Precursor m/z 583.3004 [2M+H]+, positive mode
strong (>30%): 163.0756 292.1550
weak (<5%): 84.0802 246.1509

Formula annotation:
C16H21NO4
Give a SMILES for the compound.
C1CN(C(=O)c2cccc(OCCC)c2)CC1(C)C(=O)O
MS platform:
Bruker timsTOF Pro 2
Which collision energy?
40 eV
CCS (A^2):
240.6
